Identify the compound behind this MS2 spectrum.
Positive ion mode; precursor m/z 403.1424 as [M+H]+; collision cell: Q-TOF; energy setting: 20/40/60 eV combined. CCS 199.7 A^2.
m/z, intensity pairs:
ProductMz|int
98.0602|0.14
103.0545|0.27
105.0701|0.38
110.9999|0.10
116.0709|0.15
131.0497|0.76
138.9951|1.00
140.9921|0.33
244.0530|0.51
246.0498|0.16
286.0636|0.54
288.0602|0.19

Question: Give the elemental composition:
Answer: C21H23ClN2O4
Question: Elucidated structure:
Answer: CC(C)C(NC(=O)CC(NC(=O)c1ccccc1Cl)c1ccccc1)C(=O)O
